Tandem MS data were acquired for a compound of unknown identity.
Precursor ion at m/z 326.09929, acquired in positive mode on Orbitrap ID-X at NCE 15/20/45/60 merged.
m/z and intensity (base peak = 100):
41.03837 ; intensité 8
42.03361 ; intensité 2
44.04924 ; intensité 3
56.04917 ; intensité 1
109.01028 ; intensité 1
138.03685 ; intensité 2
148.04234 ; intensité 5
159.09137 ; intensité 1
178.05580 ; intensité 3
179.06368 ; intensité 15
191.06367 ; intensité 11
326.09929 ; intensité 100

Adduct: [M+H]+
Neutral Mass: 325.0919
Precursor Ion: C14H20N3O2S2+
Fragments: 191.06367 C10H11N2S+; 179.06368 C9H11N2S+; 178.05580 C9H10N2S+; 148.04234 C5H10NO2S+; 41.03837 C3H5+
Formula: C14H19N3O2S2
Rdbe: 7
Groups: sulfonamide, thiophene, pyrazole
Smiles: Cc1nn(CCNS(=O)(=O)C2CC2)c(C)c1-c1cccs1
